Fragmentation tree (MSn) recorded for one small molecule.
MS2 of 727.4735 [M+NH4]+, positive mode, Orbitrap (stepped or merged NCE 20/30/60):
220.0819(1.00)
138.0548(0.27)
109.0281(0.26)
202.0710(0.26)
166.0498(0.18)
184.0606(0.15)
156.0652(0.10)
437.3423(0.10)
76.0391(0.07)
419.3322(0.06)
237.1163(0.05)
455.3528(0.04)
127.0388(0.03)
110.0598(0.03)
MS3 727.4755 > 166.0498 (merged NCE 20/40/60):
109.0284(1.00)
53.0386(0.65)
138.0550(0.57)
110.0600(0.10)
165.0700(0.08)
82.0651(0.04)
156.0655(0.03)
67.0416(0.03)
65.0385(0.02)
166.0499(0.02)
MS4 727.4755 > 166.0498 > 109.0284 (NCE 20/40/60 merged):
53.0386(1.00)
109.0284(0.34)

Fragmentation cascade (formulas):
C38H67N2O11+ -(C30H59NO8)-> C8H8NO3+ -(C2H3NO)-> C6H5O2+
Molecular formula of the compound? C38H63NO11
How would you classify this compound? Triterpenoids
Predicted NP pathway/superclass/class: Terpenoids; Triterpenoids; Lanostane, Tirucallane and Euphane triterpenoids
Putative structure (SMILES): C(C(=O)OC1C(O)CC2(C)C3=C(CCC2C1(C)C)C1(C)CCC(C(CO)CCC(O)C(C)(C)O)C1(C)C(O)C3)C(C)(O)CC(=O)NCC(=O)O
Common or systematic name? Fasciculic acid C
